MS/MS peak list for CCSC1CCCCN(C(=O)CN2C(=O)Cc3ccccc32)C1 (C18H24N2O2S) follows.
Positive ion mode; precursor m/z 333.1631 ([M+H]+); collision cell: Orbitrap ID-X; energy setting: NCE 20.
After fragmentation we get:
Peak m/z,norm. int.,Annotation
79.0542,2.1,C6H7+
81.0698,63.7,C6H9+
98.0964,95.0,C6H12N+
118.0654,5.8,C8H8N+
143.0890,2.8,C8H15S+
146.0601,94.0,C9H8NO+
160.1156,100.0,C8H18NS+
174.0553,87.5,C10H8NO2+
191.0818,28.1,C10H11N2O2+
271.1450,65.0,C16H19N2O2+
333.1640,16.6,C18H25N2O2S+
